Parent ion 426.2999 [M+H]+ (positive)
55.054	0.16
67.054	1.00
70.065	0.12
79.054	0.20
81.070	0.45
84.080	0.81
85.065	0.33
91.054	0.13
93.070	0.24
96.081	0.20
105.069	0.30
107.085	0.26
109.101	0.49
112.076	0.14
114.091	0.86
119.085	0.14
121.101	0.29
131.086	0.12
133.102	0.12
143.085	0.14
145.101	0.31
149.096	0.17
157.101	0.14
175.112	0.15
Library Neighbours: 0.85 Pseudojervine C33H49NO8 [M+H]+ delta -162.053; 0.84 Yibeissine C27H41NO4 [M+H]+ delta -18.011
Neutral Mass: 425.2930
Formula: C27H39NO3
Class: Steroids and steroid derivatives / Steroidal alkaloids
Name: Jervine
Smiles: CC1=C2C(=O)C3C(CC=C4CC(O)CCC43C)C2CCC12OC1CC(C)CNC1C2C
Main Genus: Veratrum
Instrument: Orbitrap ID-X
Collision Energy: NCE 60%
